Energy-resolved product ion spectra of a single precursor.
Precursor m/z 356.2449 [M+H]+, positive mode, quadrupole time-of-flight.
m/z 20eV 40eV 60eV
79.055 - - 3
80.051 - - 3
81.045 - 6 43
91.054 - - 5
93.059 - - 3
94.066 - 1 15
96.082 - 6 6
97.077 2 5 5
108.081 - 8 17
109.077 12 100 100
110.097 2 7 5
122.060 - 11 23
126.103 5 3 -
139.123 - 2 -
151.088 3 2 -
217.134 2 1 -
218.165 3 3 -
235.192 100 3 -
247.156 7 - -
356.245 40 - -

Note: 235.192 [C13H23N4+] is the top peak at low CE, replaced by 109.077 [C6H9N2+] once the energy is high.
Which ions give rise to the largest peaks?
235.192 C13H23N4+, 122.060 C7H8NO+, 109.077 C6H9N2+, 108.081 C7H10N+, 94.066 C6H8N+, 81.045 C4H5N2+
Anyone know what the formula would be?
C20H29N5O
SMILES:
CCn1ccnc1CN(Cc1nc(C)ccc1O)C1CC12CCNCC2
